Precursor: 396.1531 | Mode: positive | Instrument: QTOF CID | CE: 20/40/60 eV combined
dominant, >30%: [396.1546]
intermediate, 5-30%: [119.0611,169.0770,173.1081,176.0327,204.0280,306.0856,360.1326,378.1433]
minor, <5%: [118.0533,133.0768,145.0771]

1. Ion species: [M+H]+
2. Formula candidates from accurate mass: C11H22ClF4N7O2 (-0.4 ppm), C19H20F3N3O3 (+0.4 ppm), C18H31Cl2NO2S (+1.4 ppm), C14H24ClF2N7S (-3.1 ppm); 130 CHNOPSFCl formulas within 10 ppm
3. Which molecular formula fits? C19H20F3N3O3
4. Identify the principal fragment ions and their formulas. 378.1433 C19H19F3N3O2+; 360.1326 C19H17F3N3O+; 306.0856 C15H11F3N3O+; 204.0280 C8H5F3NO2+; 176.0327 C7H5F3NO+
5. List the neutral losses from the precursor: H2O (water) to 378.1433; H4O2 (two waters) to 360.1326
6. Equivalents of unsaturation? 10
7. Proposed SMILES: O=C(Nc1ccccc1N1CCC(O)CC1)c1ccnc(OCC(F)(F)F)c1
